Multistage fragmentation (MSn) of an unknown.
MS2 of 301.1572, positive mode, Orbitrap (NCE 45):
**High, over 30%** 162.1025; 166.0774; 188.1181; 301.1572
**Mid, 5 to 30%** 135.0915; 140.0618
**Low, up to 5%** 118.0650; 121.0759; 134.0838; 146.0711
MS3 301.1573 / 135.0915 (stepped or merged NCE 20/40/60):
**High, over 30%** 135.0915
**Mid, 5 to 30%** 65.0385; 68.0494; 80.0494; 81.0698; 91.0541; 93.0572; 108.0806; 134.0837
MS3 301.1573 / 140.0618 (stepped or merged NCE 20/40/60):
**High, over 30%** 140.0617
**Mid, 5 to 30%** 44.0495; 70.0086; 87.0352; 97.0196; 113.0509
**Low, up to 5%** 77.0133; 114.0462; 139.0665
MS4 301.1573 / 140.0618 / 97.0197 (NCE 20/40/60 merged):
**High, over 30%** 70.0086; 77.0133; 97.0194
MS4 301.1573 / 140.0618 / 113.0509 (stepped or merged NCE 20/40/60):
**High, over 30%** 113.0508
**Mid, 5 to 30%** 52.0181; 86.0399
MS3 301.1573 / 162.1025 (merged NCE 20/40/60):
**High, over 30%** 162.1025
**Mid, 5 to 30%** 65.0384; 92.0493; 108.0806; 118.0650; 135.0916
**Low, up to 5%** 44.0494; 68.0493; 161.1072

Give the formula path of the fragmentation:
C15H18FN6+, minus C9H11N3 gives C6H7FN3+, minus C2H5N gives C4H2FN2+
C15H18FN6+, minus C9H11N3 gives C6H7FN3+, minus CHN gives C5H6FN2+
C15H18FN6+, minus C6H6FN3 gives C9H12N3+
Question: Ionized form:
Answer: [M+H]+
Question: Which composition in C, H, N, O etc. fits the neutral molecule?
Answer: C15H17FN6
Question: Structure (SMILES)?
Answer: Fc1cncnc1N1CCN(c2cc(C3CC3)ncn2)CC1
Question: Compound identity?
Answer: 4-Cyclopropyl-6-[4-(5-fluoropyrimidin-4-yl)piperazin-1-yl]pyrimidine
